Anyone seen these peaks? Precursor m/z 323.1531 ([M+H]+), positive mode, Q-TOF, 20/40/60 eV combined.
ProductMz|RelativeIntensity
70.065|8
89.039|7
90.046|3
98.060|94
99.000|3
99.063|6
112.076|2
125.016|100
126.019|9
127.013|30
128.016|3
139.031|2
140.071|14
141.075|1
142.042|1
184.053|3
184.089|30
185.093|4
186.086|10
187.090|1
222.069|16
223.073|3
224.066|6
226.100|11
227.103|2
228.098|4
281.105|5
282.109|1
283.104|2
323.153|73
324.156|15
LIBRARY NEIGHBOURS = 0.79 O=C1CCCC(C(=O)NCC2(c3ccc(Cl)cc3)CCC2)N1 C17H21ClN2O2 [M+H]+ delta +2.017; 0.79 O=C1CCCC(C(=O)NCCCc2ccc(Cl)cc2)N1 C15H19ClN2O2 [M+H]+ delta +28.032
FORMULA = C17H23ClN2O2
FRAGMENTS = 184.089 C10H15ClN+; 125.016 C7H6Cl+; 98.060 C5H8NO+
DIAGNOSTIC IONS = 125.016 = chlorobenzyl
RDBE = 7
SMILES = CC(C)N(Cc1cccc(Cl)c1)C(=O)CC1CCCC(=O)N1
NAME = N-[(3-chlorophenyl)methyl]-2-(6-oxopiperidin-2-yl)-N-(propan-2-yl)acetamide
